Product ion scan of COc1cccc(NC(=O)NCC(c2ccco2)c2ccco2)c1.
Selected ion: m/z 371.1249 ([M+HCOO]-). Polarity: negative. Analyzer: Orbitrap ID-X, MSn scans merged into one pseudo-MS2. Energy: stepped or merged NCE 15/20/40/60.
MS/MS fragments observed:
  m=41.998;h=26.5 = CNO-
  m=44.998;h=100.0
  m=80.027;h=3.9 = C5H4O-
  m=107.038;h=57.2 = C6H5NO-
  m=122.061;h=48.7 = C7H8NO-
  m=165.066;h=26.7 = C8H9N2O2-
